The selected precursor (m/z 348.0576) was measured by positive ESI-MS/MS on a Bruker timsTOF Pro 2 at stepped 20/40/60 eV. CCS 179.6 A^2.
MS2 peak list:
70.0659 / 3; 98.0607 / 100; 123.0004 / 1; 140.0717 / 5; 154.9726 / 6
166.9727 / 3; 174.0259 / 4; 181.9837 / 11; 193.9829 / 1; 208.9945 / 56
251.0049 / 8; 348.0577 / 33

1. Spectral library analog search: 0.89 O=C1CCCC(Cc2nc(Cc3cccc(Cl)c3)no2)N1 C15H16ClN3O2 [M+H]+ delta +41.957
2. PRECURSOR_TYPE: [M+H]+
3. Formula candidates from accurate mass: C19H7F2N3O2 (-0.9 ppm), C16H14ClN3O2S (+2.3 ppm), C15H14N3O3PS (+2.8 ppm), C14H10F5N3S (-3.6 ppm); 107 CHNOPSFCl formulas within 10 ppm
4. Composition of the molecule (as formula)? C16H14ClN3O2S
5. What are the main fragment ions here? 251.0049 C11H8ClN2OS+, 208.9945 C9H6ClN2S+, 98.0607 C5H8NO+
6. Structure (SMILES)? O=C1CCCC(Cc2nc(-c3sc4ccccc4c3Cl)no2)N1
